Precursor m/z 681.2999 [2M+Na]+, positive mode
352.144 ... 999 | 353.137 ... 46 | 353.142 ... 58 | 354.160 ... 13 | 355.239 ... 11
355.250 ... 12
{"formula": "C18H20FN3O2", "instrument": "Bruker timsTOF Pro 2", "collision_energy": "20 eV", "ccs": "276.6"}
